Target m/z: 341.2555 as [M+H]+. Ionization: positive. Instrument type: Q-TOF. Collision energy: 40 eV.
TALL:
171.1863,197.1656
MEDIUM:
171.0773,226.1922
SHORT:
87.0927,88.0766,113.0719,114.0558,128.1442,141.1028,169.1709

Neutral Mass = 340.2474
Formula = C17H32N4O3
Fragments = 226.1922 C12H24N3O+, 197.1656 C11H21N2O+, 171.1863 C10H23N2+, 171.0773 C7H11N2O3+, 128.1442 C8H18N+
Groups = amide; tertiary amine; urea; piperazine; morpholine
Smiles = CC(C)(C)CCN1CCN(C(=O)NCC(=O)N2CCOCC2)CC1
